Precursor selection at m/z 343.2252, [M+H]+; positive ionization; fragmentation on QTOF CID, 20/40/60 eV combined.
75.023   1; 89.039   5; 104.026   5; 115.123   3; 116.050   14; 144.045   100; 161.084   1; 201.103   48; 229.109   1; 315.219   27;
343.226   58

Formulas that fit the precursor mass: C18H26N6O (+3.3 ppm), C12H28F2N6O3 (-3.4 ppm), C22H30O3 (-4.6 ppm); 25 CHNOPSFCl formulas within 10 ppm
Identify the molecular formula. C18H26N6O
Which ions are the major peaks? 201.103 C12H13N2O+, 144.045 C9H6NO+, 116.050 C8H6N+
What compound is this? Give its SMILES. C1CCN(C)CCN1CCCNC(=O)c1ccc(-n2ccnn2)cc1
